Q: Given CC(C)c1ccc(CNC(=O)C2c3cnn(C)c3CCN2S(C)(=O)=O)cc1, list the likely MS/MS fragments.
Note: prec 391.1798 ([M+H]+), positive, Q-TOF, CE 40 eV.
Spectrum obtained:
mz:105.0702 ab:30
mz:109.0765 ab:15
mz:121.0765 ab:8
mz:133.1017 ab:100
mz:136.0875 ab:77
mz:148.1127 ab:20
mz:214.0652 ab:52
mz:216.0725 ab:8
mz:239.1549 ab:9
mz:391.1790 ab:10
CCS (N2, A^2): 202.2
